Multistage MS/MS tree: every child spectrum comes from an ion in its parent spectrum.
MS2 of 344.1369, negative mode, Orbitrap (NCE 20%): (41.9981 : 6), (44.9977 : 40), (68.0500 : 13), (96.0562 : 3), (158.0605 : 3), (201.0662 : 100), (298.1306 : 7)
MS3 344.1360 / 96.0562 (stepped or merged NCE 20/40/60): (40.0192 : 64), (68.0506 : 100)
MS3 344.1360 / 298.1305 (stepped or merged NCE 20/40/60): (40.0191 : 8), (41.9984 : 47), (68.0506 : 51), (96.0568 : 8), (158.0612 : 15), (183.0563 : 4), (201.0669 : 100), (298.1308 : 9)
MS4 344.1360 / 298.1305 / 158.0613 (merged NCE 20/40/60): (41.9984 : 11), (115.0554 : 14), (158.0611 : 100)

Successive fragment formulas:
C16H18N5O4-, minus C12H12N2O4 gives C4H6N3-
C16H18N5O4-, minus CH2O2 gives C15H16N5O2-, minus C5H8N4O gives C10H8NO-
Which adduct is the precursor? [M+HCOO]-
Q: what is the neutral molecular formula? C15H17N5O2
Putative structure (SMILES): CCn1nncc1C(=O)N1Cc2ccccc2CC1C(N)=O
